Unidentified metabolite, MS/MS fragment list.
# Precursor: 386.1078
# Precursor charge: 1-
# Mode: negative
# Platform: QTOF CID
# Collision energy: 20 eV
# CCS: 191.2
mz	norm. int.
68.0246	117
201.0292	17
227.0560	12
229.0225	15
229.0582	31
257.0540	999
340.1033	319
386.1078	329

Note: [M+HCOO]- assumed; M = 386.1078 - 44.9982 = 341.1096 Da.
Formula: C14H14F3N5O2, -1.1 ppm, RDBE 9 (one of 66 candidates at 10 ppm).
What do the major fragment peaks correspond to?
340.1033 C14H13F3N5O2-, loss of formic acid from the adduct (CH2O2)
257.0540 C11H8F3N2O2-, loss of C4H7N3O2
68.0246 C2H2N3-, loss of C13H13F3N2O4
Bond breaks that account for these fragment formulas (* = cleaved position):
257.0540 *C1(O)CCN(C(=O)c2ccc(C(F)(F)F)cn2)C1
68.0246 *n1ccnn1
Match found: C14H14F3N5O2 / O=C(c1ccc(C(F)(F)F)cn1)N1CCC(O)(Cn2ccnn2)C1
